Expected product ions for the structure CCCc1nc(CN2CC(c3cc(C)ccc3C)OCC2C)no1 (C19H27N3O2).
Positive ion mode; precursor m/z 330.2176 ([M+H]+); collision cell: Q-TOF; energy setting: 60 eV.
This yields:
m/z (Th), abundance, label
91.0545, 0.64, C7H7+
105.0703, 0.25, C8H9+
115.0546, 0.28, C9H7+
116.0624, 0.32, C9H8+
117.0690, 0.23, C9H9+
119.0859, 0.44, C9H11+
128.0622, 0.14, C10H8+
129.0701, 0.20, C10H9+
130.0672, 0.46, 
131.0730, 0.29, C9H9N+
131.0859, 0.43, C10H11+
133.1008, 0.16, C10H13+
144.0811, 1.00, C10H10N+
145.0887, 0.60, C10H11N+
158.0967, 0.37, C11H12N+
